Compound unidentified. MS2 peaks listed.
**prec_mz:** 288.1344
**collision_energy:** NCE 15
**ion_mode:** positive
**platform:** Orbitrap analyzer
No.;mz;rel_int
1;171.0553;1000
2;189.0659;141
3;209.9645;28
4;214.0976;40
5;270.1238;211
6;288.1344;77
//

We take [M+H]+, so the intact neutral weighs 288.1344 - 1.0073 = 287.1271 Da.
Candidates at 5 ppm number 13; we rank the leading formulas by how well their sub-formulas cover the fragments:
C15H17N3O3 +0.5 ppm, 98%
C7H19ClFN7O2 -0.5 ppm, 98%
C9H18N7O2P +4.1 ppm, 83%
C8H17N9OS -1.9 ppm, 15%
Parsimony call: C15H17N3O3 (+0.5 ppm, RDBE 9) beats C7H19ClFN7O2, which covers the fragments equally but needs more heteroatom kinds.
Reading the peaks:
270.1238 C15H16N3O2+, loss of water (H2O)
214.0976 C12H12N3O+, loss of C3H6O2
171.0553 C10H7N2O+, loss of C5H11NO2
Annotated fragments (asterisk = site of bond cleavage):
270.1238 *C(=O)C(C)C(C)NC(=O)c1ccc(-n2cccn2)cc1
214.0976 *C(C)NC(=O)c1ccc(-n2cccn2)cc1
171.0553 *C(=O)c1ccc(-n2cccn2)cc1
Confirmed: CC(NC(=O)c1ccc(-n2cccn2)cc1)C(C)C(=O)O (C15H17N3O3).
